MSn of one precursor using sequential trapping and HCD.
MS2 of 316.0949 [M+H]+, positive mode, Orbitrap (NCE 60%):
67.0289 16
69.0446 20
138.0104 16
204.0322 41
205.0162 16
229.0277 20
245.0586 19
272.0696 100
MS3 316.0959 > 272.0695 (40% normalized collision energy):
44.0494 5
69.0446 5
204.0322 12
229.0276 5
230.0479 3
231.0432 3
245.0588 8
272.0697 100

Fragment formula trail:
C15H15ClN5O+ -(C2H4O)-> C13H11ClN5+
1. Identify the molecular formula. C15H14ClN5O
2. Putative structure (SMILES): N#Cc1c(N)nc(N2CCOCC2)nc1-c1ccc(Cl)cc1
